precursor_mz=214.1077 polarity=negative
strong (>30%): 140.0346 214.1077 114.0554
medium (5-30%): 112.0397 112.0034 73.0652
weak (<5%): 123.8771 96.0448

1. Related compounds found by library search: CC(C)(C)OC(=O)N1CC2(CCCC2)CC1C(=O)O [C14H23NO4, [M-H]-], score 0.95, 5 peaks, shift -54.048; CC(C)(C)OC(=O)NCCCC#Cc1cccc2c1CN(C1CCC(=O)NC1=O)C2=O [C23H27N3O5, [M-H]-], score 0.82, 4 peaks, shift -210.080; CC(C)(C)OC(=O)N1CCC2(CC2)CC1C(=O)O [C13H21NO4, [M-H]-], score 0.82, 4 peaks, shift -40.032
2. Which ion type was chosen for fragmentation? [M-H]-
3. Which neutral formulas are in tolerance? C11H18FNS (+2.7 ppm), C10H17NO4 (-3.6 ppm)
4. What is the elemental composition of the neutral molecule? C10H17NO4
5. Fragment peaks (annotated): 140.0346 C6H6NO3-, 114.0554 C5H8NO2-, 112.0397 C5H6NO2-
6. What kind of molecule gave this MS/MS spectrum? Amino acids, peptides, and analogues
7. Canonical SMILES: CC(C)(C)OC(=O)N1CCCC1C(=O)O
8. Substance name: N-Boc-D-proline
9. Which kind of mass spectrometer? Orbitrap ID-X
10. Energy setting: 20% (normalized)
